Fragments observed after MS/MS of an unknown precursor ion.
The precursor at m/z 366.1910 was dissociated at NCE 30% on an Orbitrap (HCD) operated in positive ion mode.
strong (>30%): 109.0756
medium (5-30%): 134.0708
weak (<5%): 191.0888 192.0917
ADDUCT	[M+H]+
NEUTRAL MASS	365.1827
PRECURSOR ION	C18H23F3N5+
FRAGMENTS	134.0708 C7H8N3+, 109.0756 C6H9N2+
FORMULA	C18H22F3N5
RDBE	9
GROUPS	tertiary amine, pyridine, pyrrolidine, pyrazole, trifluoromethyl
SMILES	Cc1nn(C)cc1CN1CCC2CN(c3ccc(C(F)(F)F)cn3)CC21
